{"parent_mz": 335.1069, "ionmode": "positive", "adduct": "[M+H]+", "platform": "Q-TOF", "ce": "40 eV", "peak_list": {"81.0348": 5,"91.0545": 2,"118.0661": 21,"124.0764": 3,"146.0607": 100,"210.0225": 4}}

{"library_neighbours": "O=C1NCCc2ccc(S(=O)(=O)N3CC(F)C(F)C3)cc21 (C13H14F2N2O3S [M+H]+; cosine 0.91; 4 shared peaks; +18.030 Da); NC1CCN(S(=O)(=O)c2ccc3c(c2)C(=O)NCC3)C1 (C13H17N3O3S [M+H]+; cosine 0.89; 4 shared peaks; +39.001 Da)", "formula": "C16H18N2O4S", "precursor_ion": "C16H19N2O4S+", "fragments": "146.0607 C9H8NO+; 118.0661 C8H8N+; 81.0348 C5H5O+", "rdbe": "9", "groups": "lactam, sulfonamide, benzene ring, furan", "smiles": "CCN(Cc1ccoc1)S(=O)(=O)c1ccc2c(c1)C(=O)NCC2"}
